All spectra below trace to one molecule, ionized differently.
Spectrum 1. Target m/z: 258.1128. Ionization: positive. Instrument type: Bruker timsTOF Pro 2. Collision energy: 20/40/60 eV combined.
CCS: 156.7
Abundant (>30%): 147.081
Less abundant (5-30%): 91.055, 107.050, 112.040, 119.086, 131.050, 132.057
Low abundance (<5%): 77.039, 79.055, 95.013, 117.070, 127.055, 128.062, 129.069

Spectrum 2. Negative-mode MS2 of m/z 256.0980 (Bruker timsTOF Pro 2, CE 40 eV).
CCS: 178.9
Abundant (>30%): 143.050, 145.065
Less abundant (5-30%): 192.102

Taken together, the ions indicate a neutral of 257.1055 from 258.1128 as [M+H]+, 257.1053 from 256.0980 as [M-H]-.
Q: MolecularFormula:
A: C15H15NO3
Q: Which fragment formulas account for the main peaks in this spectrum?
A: from the [M+H]+ precursor, 147.081 C10H11O+, 132.057 C9H8O+, 112.040 C5H6NO2+, 107.050 C7H7O+, 91.055 C7H7+
Q: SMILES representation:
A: O=C(NC1CCCc2c(O)cccc21)c1ccoc1
